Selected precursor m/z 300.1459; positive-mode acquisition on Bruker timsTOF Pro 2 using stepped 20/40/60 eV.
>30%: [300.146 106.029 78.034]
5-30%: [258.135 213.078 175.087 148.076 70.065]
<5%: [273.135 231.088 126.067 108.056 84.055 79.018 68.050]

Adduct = [M+H]+
Precursor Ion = C15H18N5O2+
Fragments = 258.135 C13H16N5O+, 213.078 C11H9N4O+, 175.087 C10H11N2O+, 148.076 C9H10NO+, 106.029 C6H4NO+, 78.034 C5H4N+, 70.065 C4H8N+, 68.050 C4H6N+
Neutral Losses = C2H2O (ketene) to 258.135
Diagnostic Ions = 70.065 = pyrrolinium (proline/pyrrolidine immonium)
Formula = C15H17N5O2
Smiles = CC(=O)Nc1ccn(C2CCN(Cc3ccc(C#N)o3)C2)n1
Name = N-(1-{1-[(5-cyanofuran-2-yl)methyl]pyrrolidin-3-yl}-1H-pyrazol-3-yl)acetamide
